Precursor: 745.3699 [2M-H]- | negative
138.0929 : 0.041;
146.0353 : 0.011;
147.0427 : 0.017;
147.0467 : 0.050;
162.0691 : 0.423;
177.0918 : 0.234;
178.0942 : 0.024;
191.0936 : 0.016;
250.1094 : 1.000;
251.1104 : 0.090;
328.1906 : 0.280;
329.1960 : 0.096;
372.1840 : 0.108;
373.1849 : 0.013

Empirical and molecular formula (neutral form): C21H27NO5. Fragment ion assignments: 328.1906 C20H26NO3-, 250.1094 C13H16NO4-, 162.0691 C10H10O2-. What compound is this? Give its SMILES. COc1cc2c(cc1OC)C(CC(=O)O)N(C(=O)CC1C=CCCC1)CC2. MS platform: Bruker timsTOF Pro 2. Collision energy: 60 eV. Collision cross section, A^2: 266.6.
